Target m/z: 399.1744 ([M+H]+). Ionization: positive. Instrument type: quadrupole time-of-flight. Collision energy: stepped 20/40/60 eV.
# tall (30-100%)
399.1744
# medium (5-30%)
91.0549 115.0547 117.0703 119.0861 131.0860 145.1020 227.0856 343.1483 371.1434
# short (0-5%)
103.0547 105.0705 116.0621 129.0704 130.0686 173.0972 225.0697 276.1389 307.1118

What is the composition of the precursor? C22H27N2O3S+. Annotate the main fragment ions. 371.1434 C20H23N2O3S+; 343.1483 C19H23N2O2S+; 145.1020 C11H13+; 131.0860 C10H11+; 119.0861 C9H11+; 117.0703 C9H9+; 115.0547 C9H7+; 91.0549 C7H7+. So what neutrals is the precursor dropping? C2H4 (ethylene) to 371.1434. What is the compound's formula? C22H26N2O3S. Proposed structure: C1CCC1(C(=O)N1CCc2c(cccc2S(=O)(=O)NC)C1)c1ccccc1C.
